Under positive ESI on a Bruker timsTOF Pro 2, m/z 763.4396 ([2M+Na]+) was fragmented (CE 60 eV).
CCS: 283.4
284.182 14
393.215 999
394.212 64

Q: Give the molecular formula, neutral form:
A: C22H30N2O3
Q: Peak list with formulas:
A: 393.215 C22H30N2NaO3+
Q: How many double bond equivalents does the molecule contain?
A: 9
